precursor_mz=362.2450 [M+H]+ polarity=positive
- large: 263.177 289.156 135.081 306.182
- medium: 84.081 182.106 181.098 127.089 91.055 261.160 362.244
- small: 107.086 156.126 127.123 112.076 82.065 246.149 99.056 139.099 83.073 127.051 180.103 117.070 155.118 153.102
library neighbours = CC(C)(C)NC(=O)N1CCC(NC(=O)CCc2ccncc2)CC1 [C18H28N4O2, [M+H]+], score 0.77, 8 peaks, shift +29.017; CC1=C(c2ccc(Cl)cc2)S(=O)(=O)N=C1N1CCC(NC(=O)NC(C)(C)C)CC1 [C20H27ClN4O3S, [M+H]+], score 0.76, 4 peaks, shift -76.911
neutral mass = 361.2365
formula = C20H31N3O3
precursor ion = C20H32N3O3+
fragments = 289.156 C16H21N2O3+, 263.177 C15H23N2O2+, 135.081 C9H11O+
diagnostic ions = 84.081 = tetrahydropyridinium (piperidine type)
groups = amide, urea, benzene ring, piperidine
smiles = Cc1cccc(OC(C)C(=O)NC2CCN(C(=O)NC(C)(C)C)CC2)c1
instrument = Bruker timsTOF Pro 2
collision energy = stepped 20/40/60 eV
